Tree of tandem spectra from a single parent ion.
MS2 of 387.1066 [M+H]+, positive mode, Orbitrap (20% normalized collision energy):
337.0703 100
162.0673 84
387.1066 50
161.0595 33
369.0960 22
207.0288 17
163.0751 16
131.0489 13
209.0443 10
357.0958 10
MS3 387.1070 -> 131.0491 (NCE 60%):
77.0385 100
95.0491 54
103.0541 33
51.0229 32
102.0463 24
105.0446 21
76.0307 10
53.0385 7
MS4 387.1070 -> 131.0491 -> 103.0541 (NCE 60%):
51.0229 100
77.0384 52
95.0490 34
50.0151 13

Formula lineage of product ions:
C20H19O8+ -(C11H12O7)-> C9H7O+ -(CO)-> C8H7+
formula: C20H18O8
name: Cleomiscosin A
smiles: COc1cc(C2Oc3c(OC)cc4ccc(=O)oc4c3OC2CO)ccc1O
